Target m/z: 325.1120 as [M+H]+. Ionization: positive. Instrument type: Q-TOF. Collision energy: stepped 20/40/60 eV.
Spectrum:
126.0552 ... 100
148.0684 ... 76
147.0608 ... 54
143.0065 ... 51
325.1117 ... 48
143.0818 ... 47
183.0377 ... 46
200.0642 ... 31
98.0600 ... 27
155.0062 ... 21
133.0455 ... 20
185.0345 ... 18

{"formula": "C16H18ClFN2O2", "smiles": "N1CCC(C(=O)NCC2(c3ccc(F)cc3Cl)CC2)CC1=O"}
